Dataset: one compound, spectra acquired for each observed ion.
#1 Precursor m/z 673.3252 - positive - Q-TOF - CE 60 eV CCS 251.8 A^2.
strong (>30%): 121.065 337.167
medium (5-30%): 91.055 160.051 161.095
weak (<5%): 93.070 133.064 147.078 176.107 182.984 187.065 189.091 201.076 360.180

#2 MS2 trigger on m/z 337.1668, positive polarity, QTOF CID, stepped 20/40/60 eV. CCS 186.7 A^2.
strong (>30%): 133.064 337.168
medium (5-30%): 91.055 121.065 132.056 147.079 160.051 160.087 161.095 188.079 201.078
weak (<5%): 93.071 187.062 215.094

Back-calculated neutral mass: 336.1590 from 673.3252 as [2M+H]+; 336.1595 from 337.1668 as [M+H]+.
FORMULA	C19H20N4O2
FRAGMENTS	from the [2M+H]+ precursor, 337.167 C19H21N4O2+; 161.095 C11H13O+; 160.051 C8H6N3O+; 121.065 C8H9O+; 91.055 C7H7+
SMILES	COc1ccccc1CN(C(=O)c1cnc2c(c1)ncn2C)C1CC1
